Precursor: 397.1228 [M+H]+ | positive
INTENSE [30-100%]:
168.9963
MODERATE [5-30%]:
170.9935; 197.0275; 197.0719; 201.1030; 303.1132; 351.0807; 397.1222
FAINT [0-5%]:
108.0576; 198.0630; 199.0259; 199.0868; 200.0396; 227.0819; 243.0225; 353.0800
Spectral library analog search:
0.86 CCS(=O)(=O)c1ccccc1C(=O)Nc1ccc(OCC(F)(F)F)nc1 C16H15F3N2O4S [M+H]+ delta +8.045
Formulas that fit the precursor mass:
C21H20N2O4S (+2.9 ppm), C13H16N8O7 (+3.4 ppm), C16H24ClF2N2O3P (-6.5 ppm); 181 CHNOPSFCl formulas within 10 ppm
What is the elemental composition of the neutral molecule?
C21H20N2O4S
Which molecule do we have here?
2-(ethanesulfonyl)-N-[6-(4-methylphenoxy)pyridin-3-yl]benzamide
Top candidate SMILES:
c1cc(Oc2ccc(NC(=O)c3ccccc3S(=O)(=O)CC)cn2)ccc1C
MS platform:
Bruker timsTOF Pro 2
CE:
40 eV
Collision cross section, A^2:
198.2
